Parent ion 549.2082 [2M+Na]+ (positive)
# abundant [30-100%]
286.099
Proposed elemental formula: C13H17N3OS. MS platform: Bruker timsTOF Pro 2. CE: 20 eV. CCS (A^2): 239.6.
